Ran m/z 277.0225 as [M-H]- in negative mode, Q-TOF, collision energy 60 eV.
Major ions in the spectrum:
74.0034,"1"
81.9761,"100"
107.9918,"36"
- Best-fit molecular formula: C11H10N4OS2
- What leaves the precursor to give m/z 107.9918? C6H7N3OS
- Notes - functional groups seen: amide; nitrile; thiophene
- Molecular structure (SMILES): O=C(Nc1nnc(CCC)s1)c1sccc1C#N
